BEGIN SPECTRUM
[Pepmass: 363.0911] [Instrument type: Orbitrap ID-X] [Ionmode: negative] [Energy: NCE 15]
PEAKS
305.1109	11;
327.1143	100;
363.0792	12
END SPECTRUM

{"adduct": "[M+Cl]-", "formula": "C18H17FN2O3", "precursor_ion": "C18H17ClFN2O3-", "fragments": "327.1143 C18H16FN2O3-", "smiles": "CN1C(=O)CCc2cc(NC(=O)COc3ccc(F)cc3)ccc21"}
